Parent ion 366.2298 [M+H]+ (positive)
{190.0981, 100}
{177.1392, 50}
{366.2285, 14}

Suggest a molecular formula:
C21H27N5O
Molecular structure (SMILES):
CN1CCN(C(=O)Nc2cccnc2N2CCCC2)C(c2ccccc2)C1
Assigned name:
4-methyl-2-phenyl-N-[2-(pyrrolidin-1-yl)pyridin-3-yl]piperazine-1-carboxamide
Instrument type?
Bruker timsTOF Pro 2
Collision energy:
20 eV
Collision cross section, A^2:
188.9
